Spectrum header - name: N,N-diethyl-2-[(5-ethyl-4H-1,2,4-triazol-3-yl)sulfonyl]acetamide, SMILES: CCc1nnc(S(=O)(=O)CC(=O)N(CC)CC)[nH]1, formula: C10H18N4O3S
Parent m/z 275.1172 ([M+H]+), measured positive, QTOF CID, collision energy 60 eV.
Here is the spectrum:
68.026 96 C2H2N3+
69.009 12
70.029 13 C3H4NO+
72.045 18 C3H6NO+
74.097 60 C4H12N+
83.049 45 C5H7O+
97.038 12
97.042 17
98.072 100 C4H8N3+
100.076 12 C5H10NO+
124.063 18
160.013 12
